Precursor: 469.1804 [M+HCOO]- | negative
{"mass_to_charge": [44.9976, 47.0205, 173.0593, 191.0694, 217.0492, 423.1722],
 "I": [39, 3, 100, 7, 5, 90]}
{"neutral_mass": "424.1821", "candidate_formulas": "C24H28N2O3S (+0.3 ppm), C18H33ClF4O2S (-0.9 ppm), C17H28N8OS2 (-1.3 ppm), C21H29FN2O4S (-2.4 ppm), C21H27ClF2N4O (-4.6 ppm); 77 CHNOPSFCl formulas within 5 ppm", "formula": "C24H28N2O3S", "precursor_ion": "C25H29N2O5S-", "rdbe": "12", "smiles": "Cc1cc(C)c2c(=O)cc(C(=O)NCC(c3cccs3)N3CCCCCC3)oc2c1", "instrument": "Orbitrap ID-X", "collision_energy": "NCE 20"}
